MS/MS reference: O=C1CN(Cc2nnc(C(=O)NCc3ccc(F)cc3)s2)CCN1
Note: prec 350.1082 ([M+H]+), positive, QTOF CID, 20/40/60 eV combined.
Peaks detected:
Big peaks (>30%)	85.076 [C4H9N2+]	113.072 [C5H9N2O+]
Mid-size peaks (5-30%)	109.046 [C7H6F+]	322.113 [C14H17FN5OS+]
Small peaks (<5%)	350.107 [C15H17FN5O2S+]
